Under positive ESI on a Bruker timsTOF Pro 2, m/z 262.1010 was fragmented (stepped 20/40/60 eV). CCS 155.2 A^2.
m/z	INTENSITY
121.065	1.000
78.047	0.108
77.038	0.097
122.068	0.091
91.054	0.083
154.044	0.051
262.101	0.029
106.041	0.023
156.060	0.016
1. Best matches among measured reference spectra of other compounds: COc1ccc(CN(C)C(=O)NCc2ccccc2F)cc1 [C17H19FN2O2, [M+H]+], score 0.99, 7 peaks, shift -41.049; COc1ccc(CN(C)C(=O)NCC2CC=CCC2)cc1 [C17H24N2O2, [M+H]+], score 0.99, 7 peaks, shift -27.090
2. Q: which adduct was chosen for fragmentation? [M+H]+
3. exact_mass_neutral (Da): 261.0936
4. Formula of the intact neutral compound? C13H15N3OS
5. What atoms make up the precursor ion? C13H16N3OS+
6. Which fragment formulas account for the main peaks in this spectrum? 154.044 C6H8N3S+; 121.065 C8H9O+; 91.054 C7H7+; 78.047 C6H6+; 77.038 C6H5+
7. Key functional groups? methoxy; thioether; benzene ring
8. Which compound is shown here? 3-cyclopropyl-5-{[(4-methoxyphenyl)methyl]sulfanyl}-4H-1,2,4-triazole
9. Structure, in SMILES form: COc1ccc(CSc2nnc(C3CC3)[nH]2)cc1
